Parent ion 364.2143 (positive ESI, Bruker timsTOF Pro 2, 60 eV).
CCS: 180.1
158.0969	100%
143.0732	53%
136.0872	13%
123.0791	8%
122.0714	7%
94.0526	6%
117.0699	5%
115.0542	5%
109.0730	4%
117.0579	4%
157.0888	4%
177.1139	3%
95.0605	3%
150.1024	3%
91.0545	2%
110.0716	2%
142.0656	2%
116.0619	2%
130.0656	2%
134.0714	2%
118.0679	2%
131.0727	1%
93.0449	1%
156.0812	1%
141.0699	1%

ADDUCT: [M+H]+
CANDIDATE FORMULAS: C10H28ClF2N9O (-0.9 ppm), C13H29F4N5S (-2.6 ppm), C21H25N5O (+3.1 ppm), C15H27F2N5O3 (-3.2 ppm), C13H29N7O3S (+4.9 ppm); 29 CHNOPSFCl formulas within 10 ppm
FORMULA: C21H25N5O
NAME: 2-(1-methyl-1H-indol-3-yl)-1-[4-(2-methylpyrimidin-4-yl)piperazin-1-yl]propan-1-one
SMILES: Cc1nccc(N2CCN(C(=O)C(C)c3cn(C)c4ccccc34)CC2)n1
